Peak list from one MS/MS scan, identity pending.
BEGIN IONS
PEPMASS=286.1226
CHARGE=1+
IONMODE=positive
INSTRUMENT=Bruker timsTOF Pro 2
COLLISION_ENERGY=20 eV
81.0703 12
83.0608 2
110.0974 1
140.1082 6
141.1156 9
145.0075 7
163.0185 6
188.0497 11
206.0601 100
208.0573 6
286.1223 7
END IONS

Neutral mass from [M+H]+: 286.1226 - 1.0073 = 285.1153 Da.
formula_candidates=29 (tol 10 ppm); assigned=C12H19N3O3S; error=+2.1 ppm; rdbe=5
Subformula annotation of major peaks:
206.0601 C6H12N3O3S+, loss of C6H8
188.0497 C6H10N3O2S+, loss of C6H10O
145.0075 C4H5N2O2S+, loss of C8H15NO
141.1156 C8H15NO+, loss of C4H5N2O2S
81.0703 C6H9+, loss of C6H11N3O3S
Parts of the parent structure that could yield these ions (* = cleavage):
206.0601 *OCCN(*)S(=O)(=O)c1cn(C)cn1
145.0075 *S(=O)(=O)c1cn(C)cn1
141.1156 *N1CCOC2(CCCC2)C1
81.0703 *CC1(*)CCCC1
Conclusion: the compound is Cn1cnc(S(=O)(=O)N2CCOC3(CCCC3)C2)c1, formula C12H19N3O3S.
